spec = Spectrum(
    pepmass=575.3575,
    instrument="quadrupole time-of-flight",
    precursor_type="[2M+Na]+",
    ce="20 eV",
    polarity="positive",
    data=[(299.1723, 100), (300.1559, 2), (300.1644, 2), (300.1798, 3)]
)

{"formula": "C16H24N2O2", "precursor_ion": "C32H48N4NaO4+", "rdbe": "6"}
